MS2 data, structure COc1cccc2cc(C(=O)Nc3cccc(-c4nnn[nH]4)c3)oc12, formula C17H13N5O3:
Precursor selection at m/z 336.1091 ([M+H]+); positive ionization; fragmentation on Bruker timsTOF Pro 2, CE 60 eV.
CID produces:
strong (>30%): 89.0388 90.0336 117.0339 119.0491 175.0392
medium (5-30%): 76.0304 91.0538 104.0262 105.0333 132.0205 134.0366 160.0164
CCS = 185.5
